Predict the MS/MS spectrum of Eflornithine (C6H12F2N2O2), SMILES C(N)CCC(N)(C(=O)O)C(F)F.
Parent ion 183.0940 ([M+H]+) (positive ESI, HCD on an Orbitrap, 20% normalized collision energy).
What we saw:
120.062:79(C5H8F2N+) 165.084:5(C6H11F2N2O+) 166.068:100(C6H10F2NO2+)
183.094:9(C6H13F2N2O2+)
